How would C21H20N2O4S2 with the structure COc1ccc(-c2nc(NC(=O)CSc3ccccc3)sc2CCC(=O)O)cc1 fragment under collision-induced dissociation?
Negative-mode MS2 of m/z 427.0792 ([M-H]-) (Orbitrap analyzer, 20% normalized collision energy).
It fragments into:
{149.006,0.02 (C8H5OS-) | 166.033,0.05 (C8H8NOS-) | 191.028,0.76 | 191.052,0.12 | 235.042,0.07 | 277.064,0.27 (C13H13N2O3S-) | 427.078,1.00 (C21H19N2O4S2-)}
